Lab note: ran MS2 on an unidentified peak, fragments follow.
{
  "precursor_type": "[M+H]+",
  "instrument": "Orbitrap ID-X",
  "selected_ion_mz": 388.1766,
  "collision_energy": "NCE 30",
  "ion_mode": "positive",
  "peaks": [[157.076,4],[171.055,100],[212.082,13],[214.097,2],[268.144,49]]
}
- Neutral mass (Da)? 387.1695
- Molecular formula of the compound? C22H21N5O2
- Connectivity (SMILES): c1ccc(C(=O)N2CCCC(COc3cc(C#N)ccn3)C2)cc1-n1cccn1
